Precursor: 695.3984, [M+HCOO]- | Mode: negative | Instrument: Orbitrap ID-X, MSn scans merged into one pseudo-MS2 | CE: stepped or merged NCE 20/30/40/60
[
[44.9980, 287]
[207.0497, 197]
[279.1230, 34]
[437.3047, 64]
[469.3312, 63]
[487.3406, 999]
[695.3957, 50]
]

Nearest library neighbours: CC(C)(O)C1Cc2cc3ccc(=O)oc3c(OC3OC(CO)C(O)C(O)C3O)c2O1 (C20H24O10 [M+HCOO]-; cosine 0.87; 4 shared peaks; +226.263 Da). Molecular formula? C36H58O10. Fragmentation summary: 487.3406 C30H47O5-; 469.3312 C30H45O4-; 437.3047 C29H41O3-; 207.0497 C7H11O7-; 44.9980 CHO2-. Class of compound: Prenol lipids / Terpene glycosides. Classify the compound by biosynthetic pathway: Terpenoids; Triterpenoids. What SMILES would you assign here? C(=O)(OC1OC(CO)C(O)C(O)C1O)C12CCC(C)C(C)(O)C1C1=CCC3C4(C)CCC(O)C(C)(CO)C4CCC3(C)C1(C)CC2. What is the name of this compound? Pedunculoside. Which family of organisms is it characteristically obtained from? Aquifoliaceae.
